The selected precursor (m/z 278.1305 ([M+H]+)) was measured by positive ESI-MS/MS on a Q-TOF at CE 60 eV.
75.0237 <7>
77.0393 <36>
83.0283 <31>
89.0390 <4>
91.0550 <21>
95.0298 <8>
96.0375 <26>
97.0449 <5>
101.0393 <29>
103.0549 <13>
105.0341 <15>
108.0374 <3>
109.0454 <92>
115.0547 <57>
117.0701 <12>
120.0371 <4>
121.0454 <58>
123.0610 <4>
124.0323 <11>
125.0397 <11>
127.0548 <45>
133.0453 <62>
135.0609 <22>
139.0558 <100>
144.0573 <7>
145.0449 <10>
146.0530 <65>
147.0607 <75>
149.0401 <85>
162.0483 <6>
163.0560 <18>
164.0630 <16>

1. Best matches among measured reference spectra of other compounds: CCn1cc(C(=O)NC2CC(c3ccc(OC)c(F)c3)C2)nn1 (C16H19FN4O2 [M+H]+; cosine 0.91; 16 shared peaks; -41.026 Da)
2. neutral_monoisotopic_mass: 277.1227
3. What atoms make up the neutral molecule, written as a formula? C14H16FN3O2
4. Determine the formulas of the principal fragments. 149.0401 C9H6FO+, 147.0607 C10H8F+, 146.0530 C10H7F+, 139.0558 C8H8FO+, 109.0454 C7H6F+
5. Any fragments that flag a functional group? 109.0454 = fluorobenzyl
6. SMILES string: COc1ccc(C2CCCN2c2nnc(C)o2)cc1F
